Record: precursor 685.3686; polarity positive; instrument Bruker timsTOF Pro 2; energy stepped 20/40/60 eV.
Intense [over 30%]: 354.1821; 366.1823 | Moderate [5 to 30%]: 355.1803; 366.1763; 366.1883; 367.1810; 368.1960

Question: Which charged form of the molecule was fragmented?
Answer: [2M+Na]+
Question: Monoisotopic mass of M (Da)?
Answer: 331.1896
Question: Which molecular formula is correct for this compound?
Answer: C18H25N3O3
